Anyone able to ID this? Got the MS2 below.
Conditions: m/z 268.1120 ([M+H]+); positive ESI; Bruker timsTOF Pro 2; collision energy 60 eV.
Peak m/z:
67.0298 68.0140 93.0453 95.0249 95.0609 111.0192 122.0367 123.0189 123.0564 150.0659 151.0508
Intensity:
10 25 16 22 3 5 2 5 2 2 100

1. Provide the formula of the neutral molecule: C12H17N3O2S
2. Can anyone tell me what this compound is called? 3-methyl-4-{5H,6H,7H-pyrazolo[3,2-b][1,3]oxazine-2-carbonyl}thiomorpholine
3. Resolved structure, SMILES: CC1CSCCN1C(=O)c1cc2n(n1)CCCO2
